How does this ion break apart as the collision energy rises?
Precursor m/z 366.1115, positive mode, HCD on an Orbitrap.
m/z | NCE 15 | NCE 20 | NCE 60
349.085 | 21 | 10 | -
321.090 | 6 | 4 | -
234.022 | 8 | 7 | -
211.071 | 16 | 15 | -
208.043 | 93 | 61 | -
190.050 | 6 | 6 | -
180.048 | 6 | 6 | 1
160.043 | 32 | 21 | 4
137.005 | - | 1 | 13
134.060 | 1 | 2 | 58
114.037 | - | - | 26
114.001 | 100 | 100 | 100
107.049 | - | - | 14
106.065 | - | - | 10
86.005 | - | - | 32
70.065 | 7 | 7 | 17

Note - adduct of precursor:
[M+H]+
Assigned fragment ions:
349.085 C16H17N2O5S+, 211.071 C9H11N2O4+, 208.043 C10H10NO2S+, 160.043 C6H10NO2S+, 137.005 C7H5OS+, 134.060 C8H8NO+, 114.037 C5H8NS+, 114.001 C4H4NOS+
Which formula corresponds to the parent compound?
C16H19N3O5S
What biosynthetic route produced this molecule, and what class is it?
Amino acids and Peptides > β-lactams > Penicillins
Inferred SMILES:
CC1(C)SC2C(NC(=O)C(N)c3ccc(O)cc3)C(=O)N2C1C(=O)O
Compound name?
amoxicillin
Known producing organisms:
Podophyllum peltatum, Arundo donax
